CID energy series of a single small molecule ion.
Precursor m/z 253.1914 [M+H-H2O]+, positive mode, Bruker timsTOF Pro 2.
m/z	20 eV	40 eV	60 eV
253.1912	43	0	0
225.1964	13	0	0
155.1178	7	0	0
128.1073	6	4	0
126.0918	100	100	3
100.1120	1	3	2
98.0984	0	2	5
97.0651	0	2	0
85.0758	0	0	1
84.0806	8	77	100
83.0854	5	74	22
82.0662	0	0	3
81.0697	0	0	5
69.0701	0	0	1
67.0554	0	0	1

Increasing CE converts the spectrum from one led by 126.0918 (C7H12NO+) to one led by 84.0806 (C5H10N+).
FRAGMENTS	225.1964 C13H25N2O+; 126.0918 C7H12NO+; 84.0806 C5H10N+; 83.0854 C6H11+
FORMULA	C14H26N2O3
SMILES	CCC(CC)(CNC(=O)N1CCCC1(C)C)C(=O)O
